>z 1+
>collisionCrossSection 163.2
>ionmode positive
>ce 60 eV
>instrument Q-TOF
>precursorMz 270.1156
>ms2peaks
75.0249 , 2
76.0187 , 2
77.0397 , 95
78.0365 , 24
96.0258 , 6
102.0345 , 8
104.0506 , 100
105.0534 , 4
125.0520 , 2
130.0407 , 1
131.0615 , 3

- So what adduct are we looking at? [M+H]+
- So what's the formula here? C14H12FN5
- Annotated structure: Fc1cccnc1NCc1ccc(-n2cncn2)cc1
